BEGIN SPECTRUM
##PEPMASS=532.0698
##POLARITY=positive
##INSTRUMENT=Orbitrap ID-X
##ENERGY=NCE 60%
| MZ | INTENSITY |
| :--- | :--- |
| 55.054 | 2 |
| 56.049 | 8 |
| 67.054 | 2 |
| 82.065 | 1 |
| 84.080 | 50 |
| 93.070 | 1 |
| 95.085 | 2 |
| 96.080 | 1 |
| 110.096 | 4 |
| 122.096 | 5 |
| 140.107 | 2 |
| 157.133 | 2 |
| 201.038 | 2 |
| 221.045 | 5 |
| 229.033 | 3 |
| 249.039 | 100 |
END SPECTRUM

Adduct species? [M+H]+. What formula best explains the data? C21H21F3IN3O2. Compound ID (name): Cobimetinib. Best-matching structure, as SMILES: O=C(c1ccc(F)c(F)c1Nc1ccc(I)cc1F)N1CC(O)(C2CCCCN2)C1.
